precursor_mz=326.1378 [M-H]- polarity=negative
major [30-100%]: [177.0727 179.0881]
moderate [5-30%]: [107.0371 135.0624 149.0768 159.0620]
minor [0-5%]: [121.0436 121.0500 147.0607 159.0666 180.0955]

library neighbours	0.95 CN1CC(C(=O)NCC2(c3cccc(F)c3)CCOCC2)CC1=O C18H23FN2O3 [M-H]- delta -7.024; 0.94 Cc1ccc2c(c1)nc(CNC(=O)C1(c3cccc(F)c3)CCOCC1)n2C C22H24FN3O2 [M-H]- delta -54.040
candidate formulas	C17H20F3NO2 (+1.4 ppm), C14H21F4NO3 (-2.1 ppm), C10H17F4N7O (+6.1 ppm); 43 CHNOPSFCl formulas within 10 ppm
formula	C17H20F3NO2
smiles	O=C(NCC1(c2cccc(F)c2)CCOCC1)C1CC1C(F)F
instrument	Bruker timsTOF Pro 2
collision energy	40 eV
ccs	175.8
